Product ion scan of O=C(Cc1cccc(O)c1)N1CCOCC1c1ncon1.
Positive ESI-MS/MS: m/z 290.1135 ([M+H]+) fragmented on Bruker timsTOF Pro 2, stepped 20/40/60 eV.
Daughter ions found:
major (30-100%): 86.0604 [C4H8NO+] 107.0497 [C7H7O+] 156.0776 [C6H10N3O2+]. moderate (5-30%): 77.0390 [C6H5+] 79.0544 [C6H7+] 290.1144 [C14H16N3O4+]. minor (0-5%): 220.0979 [C12H14NO3+].
Ion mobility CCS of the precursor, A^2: 164.9
